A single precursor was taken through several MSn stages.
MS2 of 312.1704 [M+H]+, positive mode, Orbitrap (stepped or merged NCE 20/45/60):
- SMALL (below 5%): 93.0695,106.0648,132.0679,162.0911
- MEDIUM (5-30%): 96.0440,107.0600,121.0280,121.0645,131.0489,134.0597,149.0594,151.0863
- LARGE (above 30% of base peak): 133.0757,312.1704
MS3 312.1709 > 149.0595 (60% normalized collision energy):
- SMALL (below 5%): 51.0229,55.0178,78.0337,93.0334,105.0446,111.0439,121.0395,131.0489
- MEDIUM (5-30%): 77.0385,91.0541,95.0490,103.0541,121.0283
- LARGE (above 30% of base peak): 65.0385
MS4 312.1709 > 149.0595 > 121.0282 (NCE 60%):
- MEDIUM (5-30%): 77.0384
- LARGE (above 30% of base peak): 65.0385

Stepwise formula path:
C18H22N3O2+ -(C9H13N3)-> C9H9O2+ -(C2H4)-> C7H5O2+
Deduce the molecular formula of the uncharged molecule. C18H21N3O2. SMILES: CCOc1ccccc1C(=O)N(C)C1CN(c2ccccn2)C1.
